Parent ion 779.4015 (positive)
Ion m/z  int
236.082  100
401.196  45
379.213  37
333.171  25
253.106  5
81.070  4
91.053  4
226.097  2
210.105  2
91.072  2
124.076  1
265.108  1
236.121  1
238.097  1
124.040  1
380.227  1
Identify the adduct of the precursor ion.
[2M+Na]+
Neutral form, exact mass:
378.2056
Neutral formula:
C22H26N4O2
Interpreted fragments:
333.171 C20H21N4O+; 253.106 C12H14N4NaO+; 236.082 C14H10N3O+; 91.053 C7H7+; 81.070 C6H9+
Telltale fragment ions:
91.053 = benzyl/tropylium
Compound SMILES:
C(CC1CC(OCC)C1)NC(=O)c1cnc2c(cnn2Cc2ccccc2)c1
Can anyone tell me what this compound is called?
1-benzyl-N-[2-(3-ethoxycyclobutyl)ethyl]-1H-pyrazolo[3,4-b]pyridine-5-carboxamide
MS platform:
Bruker timsTOF Pro 2
Which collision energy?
60 eV
CCS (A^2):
255.8
